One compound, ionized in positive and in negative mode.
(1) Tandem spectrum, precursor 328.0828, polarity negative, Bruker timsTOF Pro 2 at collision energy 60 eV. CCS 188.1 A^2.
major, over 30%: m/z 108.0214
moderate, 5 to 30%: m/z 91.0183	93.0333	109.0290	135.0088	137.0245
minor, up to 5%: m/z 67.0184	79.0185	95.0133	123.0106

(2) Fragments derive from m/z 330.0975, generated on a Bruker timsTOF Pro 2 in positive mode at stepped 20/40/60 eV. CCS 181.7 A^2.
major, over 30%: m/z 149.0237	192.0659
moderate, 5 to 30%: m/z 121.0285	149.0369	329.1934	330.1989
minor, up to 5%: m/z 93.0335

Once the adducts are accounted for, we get 329.0901 from 328.0828 as [M-H]-; 329.0902 from 330.0975 as [M+H]+.
formula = C17H15NO6
fragments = from the [M-H]- precursor, 137.0245 C7H5O3-; 135.0088 C7H3O3-; 109.0290 C6H5O2-; 108.0214 C6H4O2-; 91.0183 C6H3O-
smiles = O=C(O)c1ccc(C(=O)NCCOc2ccc3c(c2)OCO3)cc1
name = 4-{[2-(1,3-dioxaindan-5-yloxy)ethyl]carbamoyl}benzoic acid
